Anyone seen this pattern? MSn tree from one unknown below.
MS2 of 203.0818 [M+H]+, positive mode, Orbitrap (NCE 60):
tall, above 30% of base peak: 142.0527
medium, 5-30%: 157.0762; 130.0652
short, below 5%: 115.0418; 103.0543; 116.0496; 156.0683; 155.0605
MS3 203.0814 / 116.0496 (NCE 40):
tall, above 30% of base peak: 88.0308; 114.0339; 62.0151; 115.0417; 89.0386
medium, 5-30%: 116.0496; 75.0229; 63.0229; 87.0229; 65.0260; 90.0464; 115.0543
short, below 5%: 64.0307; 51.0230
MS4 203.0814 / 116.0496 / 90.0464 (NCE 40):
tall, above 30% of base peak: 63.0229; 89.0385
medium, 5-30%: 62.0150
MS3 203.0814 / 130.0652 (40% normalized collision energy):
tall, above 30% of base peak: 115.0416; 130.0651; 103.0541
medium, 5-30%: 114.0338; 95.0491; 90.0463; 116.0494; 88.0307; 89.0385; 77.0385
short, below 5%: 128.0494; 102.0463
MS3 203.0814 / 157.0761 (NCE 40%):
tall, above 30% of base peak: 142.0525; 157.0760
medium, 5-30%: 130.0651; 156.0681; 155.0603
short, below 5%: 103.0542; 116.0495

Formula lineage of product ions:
C11H11N2O2+, minus CH2O2 gives C10H9N2+
Formula	C11H10N2O2
Smiles	Cn1cc(-c2ccccc2)nc1C(=O)O
